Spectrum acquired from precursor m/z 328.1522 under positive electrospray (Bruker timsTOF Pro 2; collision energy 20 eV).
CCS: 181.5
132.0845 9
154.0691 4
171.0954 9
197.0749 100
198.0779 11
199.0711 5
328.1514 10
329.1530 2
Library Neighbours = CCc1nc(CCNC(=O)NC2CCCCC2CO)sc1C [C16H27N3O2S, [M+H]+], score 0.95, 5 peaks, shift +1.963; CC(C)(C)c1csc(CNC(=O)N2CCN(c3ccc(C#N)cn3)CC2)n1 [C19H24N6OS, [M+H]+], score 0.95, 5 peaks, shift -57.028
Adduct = [M+H]+
Neutral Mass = 327.1439
Formula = C15H25N3OS2
Fragments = 197.0749 C9H13N2OS+; 171.0954 C8H15N2S+; 154.0691 C8H12NS+; 132.0845 C6H14NS+
Smiles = CCc1nc(CCNC(=O)NC2CCC(SC)C2)sc1C
